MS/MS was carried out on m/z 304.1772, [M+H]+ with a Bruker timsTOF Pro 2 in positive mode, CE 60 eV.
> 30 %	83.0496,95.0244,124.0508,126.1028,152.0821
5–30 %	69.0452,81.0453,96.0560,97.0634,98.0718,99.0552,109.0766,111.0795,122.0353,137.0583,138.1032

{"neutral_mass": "303.1695", "precursor_ion": "C15H22N5O2+", "fragments": "152.0821 C7H10N3O+, 124.0508 C5H6N3O+, 95.0244 C4H3N2O+", "formula": "C15H21N5O2", "rdbe": "8", "groups": "amide; pyrazole", "smiles": "CCc1cc(NC(=O)c2ccnn2C2CCOCC2)n(C)n1", "name": "N-(3-ethyl-1-methyl-1H-pyrazol-5-yl)-1-(oxan-4-yl)-1H-pyrazole-5-carboxamide"}
